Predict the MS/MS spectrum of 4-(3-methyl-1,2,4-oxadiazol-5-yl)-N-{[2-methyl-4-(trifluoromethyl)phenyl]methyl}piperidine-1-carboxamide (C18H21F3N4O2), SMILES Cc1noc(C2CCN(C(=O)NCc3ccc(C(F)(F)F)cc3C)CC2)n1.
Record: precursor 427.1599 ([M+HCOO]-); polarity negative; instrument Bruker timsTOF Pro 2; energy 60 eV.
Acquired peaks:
194.0448	5
166.0969	3	C8H12N3O-
160.0412	3
159.0423	100	C8H6F3-
158.0393	6
125.0710	2	C6H9N2O-
122.0490	6	C6H6N2O-
96.0329	3	C4H4N2O-
